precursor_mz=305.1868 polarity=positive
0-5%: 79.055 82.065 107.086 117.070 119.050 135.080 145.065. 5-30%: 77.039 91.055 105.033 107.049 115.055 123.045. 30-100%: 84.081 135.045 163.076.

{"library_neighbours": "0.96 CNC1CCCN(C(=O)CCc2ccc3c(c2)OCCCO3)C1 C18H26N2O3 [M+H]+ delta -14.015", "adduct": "[M+H]+", "neutral_mass": "304.1787", "formula": "C17H24N2O3", "fragments": "163.076 C10H11O2+; 135.045 C8H7O2+; 123.045 C7H7O2+; 115.055 C9H7+; 105.033 C7H5O+; 91.055 C7H7+; 84.081 C5H10N+; 77.039 C6H5+", "diagnostic_ions": "107.049 = hydroxybenzyl; 91.055 = benzyl/tropylium; 84.081 = tetrahydropyridinium (piperidine type); 77.039 = phenyl", "smiles": "NC1CCCN(C(=O)CCc2ccc3c(c2)OCCCO3)C1", "name": "1-(3-aminopiperidin-1-yl)-3-(3,4-dihydro-2H-1,5-benzodioxepin-7-yl)propan-1-one", "instrument": "Bruker timsTOF Pro 2", "collision_energy": "60 eV", "ccs": "167.0"}
